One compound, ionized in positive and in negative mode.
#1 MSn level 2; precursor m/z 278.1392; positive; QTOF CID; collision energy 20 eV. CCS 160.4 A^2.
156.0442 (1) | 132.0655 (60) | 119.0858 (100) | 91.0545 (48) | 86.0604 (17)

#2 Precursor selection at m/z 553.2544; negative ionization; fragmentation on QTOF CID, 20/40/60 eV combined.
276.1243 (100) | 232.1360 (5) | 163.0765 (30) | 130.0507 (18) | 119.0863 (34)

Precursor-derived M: 277.1319 from 278.1392 as [M+H]+; 277.1308 from 553.2544 as [2M-H]-.
Provide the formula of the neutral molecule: C15H19NO4
Assign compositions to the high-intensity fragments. from the [2M-H]- precursor, 276.1243 C15H18NO4-, 232.1360 C14H18NO2-, 130.0507 C5H8NO3-, 119.0863 C9H11-
Top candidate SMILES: O=C(C(CC)c1ccccc1)N1CCOCC1C(=O)O
